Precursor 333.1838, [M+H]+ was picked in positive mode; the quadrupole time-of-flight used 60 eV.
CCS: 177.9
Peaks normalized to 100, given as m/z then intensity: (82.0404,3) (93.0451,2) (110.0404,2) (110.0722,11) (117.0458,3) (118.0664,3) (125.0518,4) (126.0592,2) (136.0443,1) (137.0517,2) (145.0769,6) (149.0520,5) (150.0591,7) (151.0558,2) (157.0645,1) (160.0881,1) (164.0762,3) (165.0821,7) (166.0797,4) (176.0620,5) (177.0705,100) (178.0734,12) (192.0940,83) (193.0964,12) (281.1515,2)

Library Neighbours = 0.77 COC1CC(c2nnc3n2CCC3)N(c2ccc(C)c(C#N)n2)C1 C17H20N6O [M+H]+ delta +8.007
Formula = C16H21FN6O
Rdbe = 9
Groups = methoxy, pyrrolidine, pyrimidine, aryl fluoride
Name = 4-ethyl-5-fluoro-6-[(2S,4R)-4-methoxy-2-{5H,6H,7H-pyrrolo[2,1-c][1,2,4]triazol-3-yl}pyrrolidin-1-yl]pyrimidine
Smiles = CCc1ncnc(N2CC(OC)CC2c2nnc3n2CCC3)c1F
